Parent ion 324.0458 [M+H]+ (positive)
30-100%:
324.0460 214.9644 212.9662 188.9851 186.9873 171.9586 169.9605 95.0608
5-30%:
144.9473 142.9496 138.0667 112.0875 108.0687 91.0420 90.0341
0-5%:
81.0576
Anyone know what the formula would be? C12H14BrN5O
Interpreted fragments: 212.9662 C7H6BrN2O+; 186.9873 C6H8BrN2+; 169.9605 C6H5BrN+; 112.0875 C5H10N3+; 108.0687 C6H8N2+; 95.0608 C5H7N2+; 91.0420 C6H5N+; 90.0341 C6H4N+
Proposed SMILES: Cc1nc(NC(=O)NCCc2cn[nH]c2)ccc1Br
Instrument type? Bruker timsTOF Pro 2
Collision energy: 20/40/60 eV combined
Collision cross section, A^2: 163.6
